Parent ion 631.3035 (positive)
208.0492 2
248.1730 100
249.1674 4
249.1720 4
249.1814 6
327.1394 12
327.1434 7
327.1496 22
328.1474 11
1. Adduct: [2M+Na]+
2. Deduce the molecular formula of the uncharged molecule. C12H24N4O3S
3. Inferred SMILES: CC1CN(C)CCN1C(=O)C1CCN(S(N)(=O)=O)CC1
4. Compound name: 4-(2,4-dimethylpiperazine-1-carbonyl)piperidine-1-sulfonamide
5. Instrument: Bruker timsTOF Pro 2
6. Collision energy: 60 eV
7. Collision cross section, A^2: 245.9
